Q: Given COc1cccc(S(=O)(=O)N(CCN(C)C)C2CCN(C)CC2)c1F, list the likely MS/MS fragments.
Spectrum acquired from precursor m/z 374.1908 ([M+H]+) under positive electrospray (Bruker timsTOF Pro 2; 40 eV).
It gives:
{"Mz": [70.0658, 72.0816, 82.0658, 96.0814, 98.0968, 277.1021, 301.1020, 329.1335],
 "rel_int": [5, 2, 2, 4, 100, 4, 6, 18],
 "assignment": ["C4H8N+", "C4H10N+", "C5H8N+", "C6H10N+", "C6H12N+", "C11H18FN2O3S+", "C13H18FN2O3S+", "C15H22FN2O3S+"]}
CCS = 183.8
